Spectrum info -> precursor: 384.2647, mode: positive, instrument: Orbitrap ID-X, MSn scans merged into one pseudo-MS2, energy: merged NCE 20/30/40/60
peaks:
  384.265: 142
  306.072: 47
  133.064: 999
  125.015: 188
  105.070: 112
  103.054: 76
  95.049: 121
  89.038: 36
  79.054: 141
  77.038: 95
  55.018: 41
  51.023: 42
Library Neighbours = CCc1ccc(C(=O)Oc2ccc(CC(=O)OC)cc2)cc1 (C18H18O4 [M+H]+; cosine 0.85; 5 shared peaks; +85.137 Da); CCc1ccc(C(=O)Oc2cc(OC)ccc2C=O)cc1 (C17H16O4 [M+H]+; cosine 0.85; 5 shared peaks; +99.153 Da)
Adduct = [M+H]+
Neutral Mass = 383.2573
Candidate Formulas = C23H33N3O2 (+0.4 ppm), C15H37N5O4S (+2.1 ppm), C20H34FN3O3 (-2.6 ppm); 16 CHNOPSFCl formulas within 5 ppm
Formula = C23H33N3O2
Smiles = CN1CCN(CC#CCOC2CCN(Cc3ccc4c(c3)CCO4)CC2)CC1
